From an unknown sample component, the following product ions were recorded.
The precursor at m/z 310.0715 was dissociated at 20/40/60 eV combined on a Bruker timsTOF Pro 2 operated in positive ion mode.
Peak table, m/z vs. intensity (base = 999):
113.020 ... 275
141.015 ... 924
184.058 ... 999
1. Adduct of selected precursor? [M+H]+
2. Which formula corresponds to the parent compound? C15H13F2NO2S
3. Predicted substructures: amide, benzene ring, aryl fluoride
4. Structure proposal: O=C(NCCS(=O)c1ccccc1)c1cccc(F)c1F
